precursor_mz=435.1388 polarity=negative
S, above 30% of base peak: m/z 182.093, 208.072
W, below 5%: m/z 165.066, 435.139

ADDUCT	[M-H]-
FORMULA	C19H19F3N6O3
FRAGMENTS	208.072 C9H10N3O3-, 182.093 C8H12N3O2-, 165.066 C8H9N2O2-
RDBE	12
SMILES	O=C(NCC1CCCC12NC(=O)NC2=O)Nc1ccn(-c2cccc(C(F)(F)F)c2)n1
INSTRUMENT	Orbitrap ID-X
COLLISION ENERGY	15% (normalized)
